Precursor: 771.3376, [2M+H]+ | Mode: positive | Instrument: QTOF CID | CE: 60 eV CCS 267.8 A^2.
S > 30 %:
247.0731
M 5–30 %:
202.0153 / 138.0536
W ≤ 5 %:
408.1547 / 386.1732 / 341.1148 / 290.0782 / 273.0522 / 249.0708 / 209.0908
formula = C15H26F3N3O3S
precursor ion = C30H53F6N6O6S2+
fragments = 138.0536 C5H7F3N+
smiles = CN(C)S(=O)(=O)C1CN(C(=O)NCC2CC(C)(C)C2)CC1C(F)(F)F
